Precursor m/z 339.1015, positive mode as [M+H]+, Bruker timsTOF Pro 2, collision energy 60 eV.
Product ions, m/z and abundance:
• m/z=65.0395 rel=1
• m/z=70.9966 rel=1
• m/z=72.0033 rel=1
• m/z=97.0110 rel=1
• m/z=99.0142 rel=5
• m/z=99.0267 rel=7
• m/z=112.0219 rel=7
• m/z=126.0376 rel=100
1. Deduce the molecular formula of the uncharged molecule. C13H20F2N2O2S2
2. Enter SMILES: Cc1ncsc1CCS(=O)(=O)N(C)C1CCC(F)(F)CC1
